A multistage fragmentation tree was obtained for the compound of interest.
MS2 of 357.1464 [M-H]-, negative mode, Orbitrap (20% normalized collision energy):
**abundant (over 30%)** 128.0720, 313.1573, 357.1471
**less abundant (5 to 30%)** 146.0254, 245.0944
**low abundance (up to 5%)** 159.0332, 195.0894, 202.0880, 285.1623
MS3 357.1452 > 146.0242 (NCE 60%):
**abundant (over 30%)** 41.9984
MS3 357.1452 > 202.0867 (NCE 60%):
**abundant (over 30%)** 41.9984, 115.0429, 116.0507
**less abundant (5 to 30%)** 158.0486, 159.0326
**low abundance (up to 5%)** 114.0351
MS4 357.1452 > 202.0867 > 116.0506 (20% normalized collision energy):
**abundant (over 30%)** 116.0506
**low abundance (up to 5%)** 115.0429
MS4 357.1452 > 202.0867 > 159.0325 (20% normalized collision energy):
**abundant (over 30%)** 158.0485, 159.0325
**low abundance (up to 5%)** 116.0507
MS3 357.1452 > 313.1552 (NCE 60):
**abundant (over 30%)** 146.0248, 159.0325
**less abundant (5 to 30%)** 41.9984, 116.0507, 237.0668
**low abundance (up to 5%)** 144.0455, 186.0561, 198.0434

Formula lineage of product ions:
C19H21N2O5- -(C11H17NO3)-> C8H4NO2-
C19H21N2O5- -(C7H9NO3)-> C12H12NO2- -(C4H6O2)-> C8H6N-
C19H21N2O5- -(C7H9NO3)-> C12H12NO2- -(C3H7)-> C9H5NO2-
C19H21N2O5- -(CO2)-> C18H21N2O3-
Formula: C19H22N2O5
Smiles: O=C1c2ccccc2C(=O)N1C(C(=O)N1CCC(C)(C(=O)O)C1)C(C)C
